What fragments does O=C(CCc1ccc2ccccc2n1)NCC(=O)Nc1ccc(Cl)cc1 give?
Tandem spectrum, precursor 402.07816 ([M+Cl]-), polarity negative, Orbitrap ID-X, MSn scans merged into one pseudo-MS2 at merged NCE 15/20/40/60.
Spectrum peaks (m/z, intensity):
strong (>30%): 183.03276 [C8H8ClN2O-] 366.10121 [C20H17ClN3O2-] 126.01139 [C6H5ClN-]
medium (5-30%): 142.06575 [C10H8N-] 402.07785
